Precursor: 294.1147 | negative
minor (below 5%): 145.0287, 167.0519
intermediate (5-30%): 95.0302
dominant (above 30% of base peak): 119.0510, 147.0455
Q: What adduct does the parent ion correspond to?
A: [M-H]-
Q: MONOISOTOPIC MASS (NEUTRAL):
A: 295.1220
Q: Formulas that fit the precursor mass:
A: C15H18FNO4 (0.0 ppm), C11H17N7OS (+1.5 ppm), C10H18F5NO3 (+4.4 ppm); 27 CHNOPSFCl formulas within 10 ppm
Q: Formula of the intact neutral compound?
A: C15H18FNO4
Q: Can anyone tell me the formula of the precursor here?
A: C15H17FNO4-
Q: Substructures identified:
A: carboxylic acid, amide, benzene ring, morpholine, aryl fluoride
Q: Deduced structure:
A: O=C(O)CC1CN(C(=O)CCc2ccccc2F)CCO1
Q: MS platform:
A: Bruker timsTOF Pro 2
Q: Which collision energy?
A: 40 eV
Q: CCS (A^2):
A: 177.9
